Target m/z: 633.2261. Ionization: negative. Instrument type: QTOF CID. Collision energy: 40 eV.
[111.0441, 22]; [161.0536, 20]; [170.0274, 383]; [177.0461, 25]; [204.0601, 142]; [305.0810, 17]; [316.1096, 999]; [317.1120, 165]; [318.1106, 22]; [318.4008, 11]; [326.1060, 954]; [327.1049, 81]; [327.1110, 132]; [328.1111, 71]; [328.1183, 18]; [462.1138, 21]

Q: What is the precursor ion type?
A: [2M-H]-
Q: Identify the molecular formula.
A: C16H16FN3O3
Q: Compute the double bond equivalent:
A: 10
Q: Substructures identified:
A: carboxylic acid; amide; benzene ring; pyrazole; aryl fluoride
Q: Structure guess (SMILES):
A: n1cc(C(=O)NC(CC(=O)O)C2CC2)cn1-c1ccccc1F
